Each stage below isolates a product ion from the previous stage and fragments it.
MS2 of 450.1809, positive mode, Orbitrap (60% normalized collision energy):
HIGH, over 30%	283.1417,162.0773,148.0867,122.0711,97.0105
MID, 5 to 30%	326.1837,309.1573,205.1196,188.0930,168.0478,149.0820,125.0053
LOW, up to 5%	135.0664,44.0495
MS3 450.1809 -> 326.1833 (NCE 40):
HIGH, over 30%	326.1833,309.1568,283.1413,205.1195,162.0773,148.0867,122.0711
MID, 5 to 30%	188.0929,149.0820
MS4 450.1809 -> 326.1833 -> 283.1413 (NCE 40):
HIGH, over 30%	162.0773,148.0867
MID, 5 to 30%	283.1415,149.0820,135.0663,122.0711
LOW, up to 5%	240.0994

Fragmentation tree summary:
C21H24N9OS+ -(C6H4OS)-> C15H20N9+ -(C2H5N)-> C13H15N8+
ADDUCT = [M+H]+
FORMULA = C21H23N9OS
SMILES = O=C(Cc1cccs1)NCCn1ncc2c(N3CCN(c4ncccn4)CC3)ncnc21
